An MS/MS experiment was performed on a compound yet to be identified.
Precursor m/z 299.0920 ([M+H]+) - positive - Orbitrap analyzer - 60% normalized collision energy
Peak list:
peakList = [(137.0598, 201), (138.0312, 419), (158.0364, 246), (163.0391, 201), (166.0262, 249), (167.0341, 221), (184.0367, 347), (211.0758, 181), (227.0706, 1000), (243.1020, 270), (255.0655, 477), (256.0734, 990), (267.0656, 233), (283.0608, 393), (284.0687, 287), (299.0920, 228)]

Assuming [M+H]+, subtracting the adduct gives 299.0920 - 1.0073 = 298.0847 Da for the neutral.
A 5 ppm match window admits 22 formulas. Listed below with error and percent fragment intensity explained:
C10H14N6O3S -0.3 ppm, 86%
C8H16FN4O5P +1.6 ppm, 96%
C17H14O5 +2.0 ppm, 100%
C15H16F2O2S +2.7 ppm, 97%
Fragment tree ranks C17H14O5 first (+2.0 ppm, RDBE 11).
Fragments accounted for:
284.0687 C16H12O5+, loss of a methyl radical (CH3)
283.0608 C16H11O5+, loss of CH4
267.0656 C16H11O4+, loss of methanol (CH4O)
256.0734 C15H12O4+, loss of C2H3O
255.0655 C15H11O4+, loss of C2H4O
227.0706 C14H11O3+, loss of C3H4O2
211.0758 C14H11O2+, loss of C3H4O3
163.0391 C9H7O3+, loss of C8H8O2
158.0364 C10H6O2+, loss of C7H9O3
Fragment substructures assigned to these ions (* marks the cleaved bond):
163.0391 *c1cc(O)c2c(=O)c(*)coc2c1
These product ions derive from COc1ccc(-c2coc3cc(OC)cc(O)c3c2=O)cc1, molecular formula C17H14O5.
